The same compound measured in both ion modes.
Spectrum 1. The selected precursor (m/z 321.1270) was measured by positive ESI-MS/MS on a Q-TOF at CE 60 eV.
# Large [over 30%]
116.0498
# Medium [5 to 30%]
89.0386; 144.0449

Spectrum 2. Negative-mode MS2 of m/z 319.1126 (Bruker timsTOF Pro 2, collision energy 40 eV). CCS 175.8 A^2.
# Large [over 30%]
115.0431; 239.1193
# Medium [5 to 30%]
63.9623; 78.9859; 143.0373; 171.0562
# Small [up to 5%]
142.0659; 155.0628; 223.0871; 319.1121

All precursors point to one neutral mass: 320.1197 from 321.1270 as [M+H]+; 320.1199 from 319.1126 as [M-H]-.
Formula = C16H20N2O3S
Fragments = from the [M+H]+ precursor, 144.0449 C9H6NO+; 116.0498 C8H6N+
Smiles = CN(C(=O)c1ccc2[nH]ccc2c1)C1CCCC1S(C)(=O)=O
